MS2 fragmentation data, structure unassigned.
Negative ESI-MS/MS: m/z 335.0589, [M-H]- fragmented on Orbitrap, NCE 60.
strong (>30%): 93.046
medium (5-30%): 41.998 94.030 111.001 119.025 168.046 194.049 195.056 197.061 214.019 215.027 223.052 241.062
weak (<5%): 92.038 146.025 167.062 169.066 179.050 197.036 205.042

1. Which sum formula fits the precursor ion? C19H12ClN2O2-
2. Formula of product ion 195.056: C12H7N2O-
3. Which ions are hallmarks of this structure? 41.998 = cyanate
4. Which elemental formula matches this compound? C19H13ClN2O2
5. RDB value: 14
6. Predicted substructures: amide, ketone, benzene ring, pyridine, aryl chloride
7. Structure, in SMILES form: C(=O)(c1ccc(Cl)cc1)c1ccccc1C(=O)Nc1ccncc1
